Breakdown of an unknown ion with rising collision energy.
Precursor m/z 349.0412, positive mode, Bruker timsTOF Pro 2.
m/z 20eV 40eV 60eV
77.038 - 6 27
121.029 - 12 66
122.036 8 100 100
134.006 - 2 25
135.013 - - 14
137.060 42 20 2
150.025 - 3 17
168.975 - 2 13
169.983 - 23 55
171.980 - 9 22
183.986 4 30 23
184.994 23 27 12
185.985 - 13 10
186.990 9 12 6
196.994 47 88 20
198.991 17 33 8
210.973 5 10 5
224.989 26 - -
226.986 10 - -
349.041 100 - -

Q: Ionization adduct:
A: [M+H]+
Q: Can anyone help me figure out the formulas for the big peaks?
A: 224.989 C9H6ClN2OS+, 210.973 C8H4ClN2OS+, 196.994 C8H6ClN2S+, 184.994 C7H6ClN2S+, 169.983 C7H5ClNS+, 150.025 C7H6N2S+, 137.060 C8H9O2+, 135.013 C7H5NS+
Q: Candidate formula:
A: C16H13ClN2O3S
Q: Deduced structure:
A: COc1ccccc1OCC(=O)Nc1nc2ccc(Cl)cc2s1
